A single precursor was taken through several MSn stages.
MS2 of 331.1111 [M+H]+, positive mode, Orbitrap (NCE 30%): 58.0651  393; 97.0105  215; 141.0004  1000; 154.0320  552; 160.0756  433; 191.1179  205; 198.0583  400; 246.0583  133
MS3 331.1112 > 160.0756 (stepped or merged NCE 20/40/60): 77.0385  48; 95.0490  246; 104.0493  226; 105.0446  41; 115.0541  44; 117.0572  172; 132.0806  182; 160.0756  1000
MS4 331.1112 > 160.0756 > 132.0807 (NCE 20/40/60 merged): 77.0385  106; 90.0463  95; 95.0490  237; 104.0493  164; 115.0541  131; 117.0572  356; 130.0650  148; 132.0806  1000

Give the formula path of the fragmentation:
C17H19N2O3S+ -(C7H9NO2S)-> C10H10NO+ -(CO)-> C9H10N+
FORMULA: C17H18N2O3S
SMILES: CN(Cc1ccsc1C(=O)O)C1CCN(c2ccccc2)C1=O
NAME: 3-{[methyl(2-oxo-1-phenylpyrrolidin-3-yl)amino]methyl}thiophene-2-carboxylic acid
